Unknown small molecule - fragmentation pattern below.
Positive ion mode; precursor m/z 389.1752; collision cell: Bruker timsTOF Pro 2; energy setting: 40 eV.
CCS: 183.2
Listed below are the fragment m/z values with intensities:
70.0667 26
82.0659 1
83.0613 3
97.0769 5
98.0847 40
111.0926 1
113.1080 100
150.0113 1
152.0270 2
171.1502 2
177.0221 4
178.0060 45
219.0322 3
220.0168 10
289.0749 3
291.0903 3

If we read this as [M+H]+, the neutral should be 389.1752 - 1.0073 = 388.1679 Da.
Accurate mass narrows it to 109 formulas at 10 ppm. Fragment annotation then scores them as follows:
C18H24N6O2S -0.6 ppm, 100%
C15H22F2N6O4 +2.2 ppm, 100%
C20H25ClN4O2 +3.4 ppm, 100%
Fragment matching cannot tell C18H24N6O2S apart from C20H25ClN4O2; the correct formula is C20H25ClN4O2 (+3.4 ppm, RDBE 10).
Consistent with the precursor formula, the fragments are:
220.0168 C11H7ClNO2+, loss of C9H19N3
178.0060 C9H5ClNO+, loss of C11H21N3O
113.1080 C6H13N2+, loss of C14H13ClN2O2
98.0847 C5H10N2+, loss of C15H16ClN2O2
70.0667 C4H8N+, loss of C16H18ClN3O2
Rough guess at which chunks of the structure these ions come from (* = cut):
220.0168 *C(=O)c1c(-c2cccc(Cl)c2)noc1C
178.0060 *c1onc(-c2cccc(Cl)c2)c1*
113.1080 *CN1CCN(C)CC1
98.0847 *N1CCN(C)CC1
Formula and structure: C20H25ClN4O2; Cc1onc(-c2cccc(Cl)c2)c1C(=O)N1CC(CN2CCN(C)CC2)C1
